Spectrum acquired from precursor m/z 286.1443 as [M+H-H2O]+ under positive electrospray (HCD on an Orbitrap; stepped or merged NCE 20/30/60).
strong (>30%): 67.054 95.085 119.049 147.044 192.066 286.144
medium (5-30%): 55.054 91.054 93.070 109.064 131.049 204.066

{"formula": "C17H21NO4", "smiles": "O=C1OC(C(=O)NCC2(O)CCCCC2)Cc2ccccc21"}
